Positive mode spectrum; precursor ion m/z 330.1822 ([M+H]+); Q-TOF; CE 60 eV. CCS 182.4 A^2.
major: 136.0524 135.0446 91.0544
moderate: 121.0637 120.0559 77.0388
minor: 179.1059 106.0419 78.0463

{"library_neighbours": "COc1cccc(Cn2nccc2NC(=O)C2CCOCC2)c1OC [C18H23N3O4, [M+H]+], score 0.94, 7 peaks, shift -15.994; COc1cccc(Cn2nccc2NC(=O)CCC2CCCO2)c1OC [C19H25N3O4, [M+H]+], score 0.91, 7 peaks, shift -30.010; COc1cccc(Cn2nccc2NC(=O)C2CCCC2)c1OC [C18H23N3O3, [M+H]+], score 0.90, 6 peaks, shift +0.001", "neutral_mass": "329.1739", "formula": "C18H23N3O3", "rdbe": "9", "smiles": "O(C)c1cccc(CNc2ccc(N3CCOCC3)cn2)c1OC"}
